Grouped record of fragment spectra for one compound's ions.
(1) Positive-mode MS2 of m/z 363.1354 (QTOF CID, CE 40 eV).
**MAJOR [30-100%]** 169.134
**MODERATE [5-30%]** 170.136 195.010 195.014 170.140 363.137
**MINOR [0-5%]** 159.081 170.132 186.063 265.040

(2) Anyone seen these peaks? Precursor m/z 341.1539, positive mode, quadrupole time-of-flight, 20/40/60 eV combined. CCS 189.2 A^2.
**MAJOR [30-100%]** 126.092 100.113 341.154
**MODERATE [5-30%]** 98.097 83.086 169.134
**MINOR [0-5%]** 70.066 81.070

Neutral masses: 340.1462 from 363.1354 as [M+Na]+; 340.1466 from 341.1539 as [M+H]+.
FORMULA: C16H24N2O4S
FRAGMENTS: from the [M+H]+ precursor, 169.134 C9H17N2O+; 126.092 C7H12NO+; 100.113 C6H14N+; 98.097 C6H12N+; 83.086 C6H11+
SMILES: CC1CCCCN1C(=O)NCCOc1ccc(S(C)(=O)=O)cc1
